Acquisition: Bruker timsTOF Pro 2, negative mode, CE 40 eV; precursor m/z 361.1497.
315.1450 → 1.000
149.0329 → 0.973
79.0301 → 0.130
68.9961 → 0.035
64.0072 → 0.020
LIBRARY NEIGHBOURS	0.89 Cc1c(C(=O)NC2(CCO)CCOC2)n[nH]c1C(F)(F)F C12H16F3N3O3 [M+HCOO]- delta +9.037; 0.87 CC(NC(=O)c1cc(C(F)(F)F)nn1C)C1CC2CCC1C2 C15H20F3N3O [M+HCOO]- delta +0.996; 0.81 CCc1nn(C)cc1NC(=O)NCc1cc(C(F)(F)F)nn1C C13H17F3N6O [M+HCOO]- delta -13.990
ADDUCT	[M+HCOO]-
FORMULA	C14H19F3N4O
FRAGMENTS	315.1450 C14H18F3N4O-, 149.0329 C5H4F3N2-, 79.0301 C4H3N2-
SMILES	Cn1nc(C(F)(F)F)cc1CNC(=O)C1CC2CC(N)C2C1
